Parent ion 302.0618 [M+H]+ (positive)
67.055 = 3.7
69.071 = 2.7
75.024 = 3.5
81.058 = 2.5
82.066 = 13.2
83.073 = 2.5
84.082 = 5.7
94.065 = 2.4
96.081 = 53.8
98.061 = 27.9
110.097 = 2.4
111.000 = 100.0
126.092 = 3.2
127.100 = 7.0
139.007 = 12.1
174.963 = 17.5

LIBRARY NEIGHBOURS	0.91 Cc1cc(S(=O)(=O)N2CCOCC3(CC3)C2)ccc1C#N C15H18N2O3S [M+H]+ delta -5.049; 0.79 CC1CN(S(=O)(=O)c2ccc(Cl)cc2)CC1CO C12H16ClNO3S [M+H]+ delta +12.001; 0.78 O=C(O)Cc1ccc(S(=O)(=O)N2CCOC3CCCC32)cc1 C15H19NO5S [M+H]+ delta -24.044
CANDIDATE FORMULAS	C8H13F2N3O5S (+0.4 ppm), C13H16ClNO3S (+1.9 ppm), C13H10F3NO4 (-5.5 ppm), C9H20NO4PS2 (-8.7 ppm), C12H13FNO5P (+9.9 ppm); 51 CHNOPSFCl formulas within 10 ppm
FORMULA	C13H16ClNO3S
PRECURSOR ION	C13H17ClNO3S+
FRAGMENTS	111.000 C6H4Cl+, 98.061 C5H8NO+, 96.081 C6H10N+
SMILES	c1cc(Cl)ccc1S(=O)(=O)N1CCOC2(CCC2)C1
INSTRUMENT	Bruker timsTOF Pro 2
COLLISION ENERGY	40 eV
CCS	162.6
